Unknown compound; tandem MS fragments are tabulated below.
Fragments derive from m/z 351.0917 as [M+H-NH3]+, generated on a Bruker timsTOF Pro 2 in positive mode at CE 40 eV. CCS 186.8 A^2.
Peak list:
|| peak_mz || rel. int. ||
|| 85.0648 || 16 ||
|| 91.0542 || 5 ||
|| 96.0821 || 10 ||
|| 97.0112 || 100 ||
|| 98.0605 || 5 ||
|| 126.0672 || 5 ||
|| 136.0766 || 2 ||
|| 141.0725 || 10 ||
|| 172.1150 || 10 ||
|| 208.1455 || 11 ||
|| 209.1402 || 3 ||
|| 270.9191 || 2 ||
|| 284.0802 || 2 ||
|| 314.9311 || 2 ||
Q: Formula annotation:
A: C18H17N5O2S
Q: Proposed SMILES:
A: NC(=O)C1Cc2ccccc2CN1C(=O)c1cn(Cc2cccs2)nn1
Q: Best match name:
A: (3S)-2-{1-[(thiophen-2-yl)methyl]-1H-1,2,3-triazole-4-carbonyl}-1,2,3,4-tetrahydroisoquinoline-3-carboxamide
